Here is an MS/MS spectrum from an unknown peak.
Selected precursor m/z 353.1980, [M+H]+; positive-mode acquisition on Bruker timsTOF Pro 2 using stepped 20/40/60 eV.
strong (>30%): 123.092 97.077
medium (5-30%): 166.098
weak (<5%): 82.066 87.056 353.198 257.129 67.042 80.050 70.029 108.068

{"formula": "C20H24N4O2", "smiles": "Cc1c(C(C)NC(=O)NCCOc2ccc3ccccc3c2)cnn1C", "name": "3-[1-(1,5-dimethyl-1H-pyrazol-4-yl)ethyl]-1-[2-(naphthalen-2-yloxy)ethyl]urea"}
